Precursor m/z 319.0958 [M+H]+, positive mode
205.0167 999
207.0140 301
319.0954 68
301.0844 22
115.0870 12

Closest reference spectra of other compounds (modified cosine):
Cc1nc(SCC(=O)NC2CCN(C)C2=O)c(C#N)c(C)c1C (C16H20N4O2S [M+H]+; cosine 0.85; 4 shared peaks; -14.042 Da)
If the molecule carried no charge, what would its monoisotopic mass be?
318.0884
What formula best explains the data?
C15H15ClN4O2
Key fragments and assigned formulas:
205.0167 C10H6ClN2O+
What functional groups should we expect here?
amide, lactam, benzene ring, pyrazole, aryl chloride
Structure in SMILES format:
O=C1CCC(CNC(=O)c2c[nH]nc2-c2cccc(Cl)c2)N1
Instrument:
Bruker timsTOF Pro 2
Energy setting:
20 eV
Collision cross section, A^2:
176.7
